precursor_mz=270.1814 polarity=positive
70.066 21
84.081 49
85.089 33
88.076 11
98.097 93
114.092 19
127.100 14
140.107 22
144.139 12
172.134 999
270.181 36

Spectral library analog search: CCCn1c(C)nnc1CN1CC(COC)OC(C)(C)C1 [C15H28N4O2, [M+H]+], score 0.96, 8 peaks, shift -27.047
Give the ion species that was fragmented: [M+H]+
Which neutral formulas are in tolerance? C13H23N3O3 (+0.7 ppm), C10H24FN3O4 (-3.6 ppm), C13H26ClF2N (+7.2 ppm), C11H20FN7 (-8.5 ppm); 9 CHNOPSFCl formulas within 10 ppm
Which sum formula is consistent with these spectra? C13H23N3O3
Assign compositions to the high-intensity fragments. 172.134 C9H18NO2+; 98.097 C6H12N+; 84.081 C5H10N+
2D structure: CCc1nnc(CN2CC(COC)OC(C)(C)C2)o1
Instrument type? Bruker timsTOF Pro 2
CE: stepped 20/40/60 eV
CCS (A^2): 164.4
